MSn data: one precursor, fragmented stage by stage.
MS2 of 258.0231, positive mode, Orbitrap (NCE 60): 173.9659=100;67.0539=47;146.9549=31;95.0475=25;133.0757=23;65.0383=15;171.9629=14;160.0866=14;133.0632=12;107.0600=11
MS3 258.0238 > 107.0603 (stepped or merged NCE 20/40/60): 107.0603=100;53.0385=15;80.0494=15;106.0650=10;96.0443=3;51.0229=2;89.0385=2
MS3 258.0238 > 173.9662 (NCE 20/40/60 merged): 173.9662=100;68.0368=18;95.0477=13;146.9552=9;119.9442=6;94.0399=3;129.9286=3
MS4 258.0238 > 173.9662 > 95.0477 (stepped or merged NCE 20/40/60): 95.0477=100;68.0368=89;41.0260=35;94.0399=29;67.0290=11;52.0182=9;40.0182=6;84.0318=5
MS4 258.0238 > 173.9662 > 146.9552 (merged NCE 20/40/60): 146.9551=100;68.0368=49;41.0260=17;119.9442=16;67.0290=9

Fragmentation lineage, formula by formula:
C9H13BrN3O+ -(C5H8O)-> C4H5BrN3+ -(Br)-> C4H5N3+
C9H13BrN3O+ -(C5H8O)-> C4H5BrN3+ -(CHN)-> C3H4BrN2+
What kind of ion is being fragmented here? [M+H]+
Formula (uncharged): C9H12BrN3O
Compound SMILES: OC1(CNc2ncncc2Br)CCC1
Name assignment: 1-{[(5-bromopyrimidin-4-yl)amino]methyl}cyclobutan-1-ol
